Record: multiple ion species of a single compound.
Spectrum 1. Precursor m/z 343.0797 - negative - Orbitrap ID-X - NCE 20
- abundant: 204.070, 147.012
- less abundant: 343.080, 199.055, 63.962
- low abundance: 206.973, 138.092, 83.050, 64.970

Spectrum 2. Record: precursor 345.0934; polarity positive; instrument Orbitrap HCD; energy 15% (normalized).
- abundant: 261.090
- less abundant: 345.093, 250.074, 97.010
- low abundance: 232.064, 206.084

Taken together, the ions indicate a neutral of 344.0870 from 343.0797 as [M-H]-, 344.0861 from 345.0934 as [M+H]+.
Question: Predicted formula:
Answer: C14H20N2O4S2
Question: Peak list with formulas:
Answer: from the [M+H]+ precursor, 261.090 C10H17N2O4S+, 232.064 C9H14NO4S+, 206.084 C8H16NO3S+, 97.010 C5H5S+
Question: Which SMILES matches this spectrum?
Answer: O=C(NCc1cccs1)N1CCOC2(CCS(=O)(=O)CC2)C1
